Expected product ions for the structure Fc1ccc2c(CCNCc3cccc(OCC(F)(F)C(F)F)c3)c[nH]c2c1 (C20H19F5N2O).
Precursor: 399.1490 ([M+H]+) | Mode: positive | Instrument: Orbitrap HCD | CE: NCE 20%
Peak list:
{"mz": [150.0714,162.0715,221.0592,250.0856,399.1508], "intensity": [0.07,0.73,0.25,1.00,0.06], "label": ["C9H9FN+","C10H9FN+","C10H9F4O+","C11H12F4NO+","C20H20F5N2O+"]}
